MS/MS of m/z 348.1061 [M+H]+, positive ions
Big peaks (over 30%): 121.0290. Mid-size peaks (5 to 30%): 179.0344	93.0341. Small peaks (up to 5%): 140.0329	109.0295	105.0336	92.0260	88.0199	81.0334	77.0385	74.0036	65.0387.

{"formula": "C15H16F3NO5", "diagnostic_ions": "77.0385 = phenyl", "name": "2-{4-[2-methyl-6-(trifluoromethyl)morpholine-4-carbonyl]phenoxy}acetic acid", "smiles": "CC1CN(C(=O)c2ccc(OCC(=O)O)cc2)CC(C(F)(F)F)O1", "instrument": "Bruker timsTOF Pro 2", "collision_energy": "60 eV", "ccs": "174.5"}
